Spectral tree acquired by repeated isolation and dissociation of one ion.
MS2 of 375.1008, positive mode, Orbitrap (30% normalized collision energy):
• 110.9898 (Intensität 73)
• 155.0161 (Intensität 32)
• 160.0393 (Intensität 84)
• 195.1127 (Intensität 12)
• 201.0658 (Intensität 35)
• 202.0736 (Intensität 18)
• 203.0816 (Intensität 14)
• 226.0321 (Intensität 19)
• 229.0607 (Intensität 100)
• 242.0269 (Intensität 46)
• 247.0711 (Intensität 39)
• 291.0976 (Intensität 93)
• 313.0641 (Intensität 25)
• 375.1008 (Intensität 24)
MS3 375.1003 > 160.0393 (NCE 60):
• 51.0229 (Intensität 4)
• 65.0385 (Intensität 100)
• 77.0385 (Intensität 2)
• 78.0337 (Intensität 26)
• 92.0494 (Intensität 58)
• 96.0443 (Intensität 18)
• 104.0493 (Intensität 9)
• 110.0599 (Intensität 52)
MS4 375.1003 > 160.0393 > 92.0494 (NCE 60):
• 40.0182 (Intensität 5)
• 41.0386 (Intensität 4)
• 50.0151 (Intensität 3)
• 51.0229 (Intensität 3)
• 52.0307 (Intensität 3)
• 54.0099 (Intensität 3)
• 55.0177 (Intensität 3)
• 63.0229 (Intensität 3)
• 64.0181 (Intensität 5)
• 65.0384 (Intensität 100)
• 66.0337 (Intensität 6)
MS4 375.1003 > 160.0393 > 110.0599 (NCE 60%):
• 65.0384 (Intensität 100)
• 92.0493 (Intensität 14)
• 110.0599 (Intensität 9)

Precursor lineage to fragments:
C18H19N2O5S+ -(C9H13NO3S)-> C9H6NO2+ -(C3O2)-> C6H6N+
Anyone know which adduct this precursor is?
[M+H]+
Suggest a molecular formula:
C18H18N2O5S
Compound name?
4-hydroxy-1-[2-(2-hydroxyethoxy)ethyl]-2-pyridin-2-yl-3-(thiophene-2-carbonyl)-2H-pyrrol-5-one
Annotation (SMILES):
O=C(C1=C(O)C(=O)N(CCOCCO)C1c1ccccn1)c1cccs1
